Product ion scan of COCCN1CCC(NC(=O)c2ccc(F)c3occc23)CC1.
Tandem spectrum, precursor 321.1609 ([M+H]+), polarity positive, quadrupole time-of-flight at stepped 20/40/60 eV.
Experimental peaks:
# Product m/z	intensity	Ion
321.1618	1000	C17H22FN2O3+
289.1356	20	C16H18FN2O2+
246.0933	30	C14H13FNO2+
163.0205	586	C9H4FO2+
142.1232	263	C8H16NO+
135.0247	182	C8H4FO+
110.0968	25	C7H12N+
107.0296	88	C7H4F+
88.0760	24	C4H10NO+
